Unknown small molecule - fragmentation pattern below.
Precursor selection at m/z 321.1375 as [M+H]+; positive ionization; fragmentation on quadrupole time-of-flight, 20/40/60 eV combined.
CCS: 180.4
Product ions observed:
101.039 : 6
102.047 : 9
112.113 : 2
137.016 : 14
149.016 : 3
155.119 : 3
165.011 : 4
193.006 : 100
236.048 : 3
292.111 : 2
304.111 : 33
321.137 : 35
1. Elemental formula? C17H21ClN2O2
2. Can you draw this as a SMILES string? Cc1c(C(=O)N2CCCC(C(C)N)C2)oc2ccc(Cl)cc12
